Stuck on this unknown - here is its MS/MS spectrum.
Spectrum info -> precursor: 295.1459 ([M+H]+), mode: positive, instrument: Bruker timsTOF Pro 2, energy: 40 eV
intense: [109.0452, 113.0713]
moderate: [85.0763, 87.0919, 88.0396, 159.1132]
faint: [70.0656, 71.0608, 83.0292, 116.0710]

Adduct [M+H]+ -> M = 295.1459 - 1.0073 = 294.1386 Da
Accurate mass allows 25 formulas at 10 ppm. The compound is C15H19FN2O3 (+2.2 ppm, 7 rings plus double bonds).
Breaking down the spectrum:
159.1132 C7H15N2O2+, loss of C8H5FO
113.0713 C5H9N2O+, loss of C10H11FO2
109.0452 C7H6F+, loss of C8H14N2O3; fluorobenzyl
88.0396 C3H6NO2+, loss of C12H14FNO
87.0919 C4H11N2+, loss of C11H9FO3
85.0763 C4H9N2+, loss of C11H11FO3
70.0656 C4H8N+, loss of C11H12FNO3
Structural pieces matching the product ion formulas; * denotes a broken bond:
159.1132 *N1CCN(C(=O)OCC)CC1
109.0452 *Cc1ccccc1F
88.0396 *N(*)C(=O)OCC
87.0919 *N1CCN(*)CC1
Structure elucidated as CCOC(=O)N1CCN(C(=O)Cc2ccccc2F)CC1; its formula is C15H19FN2O3.
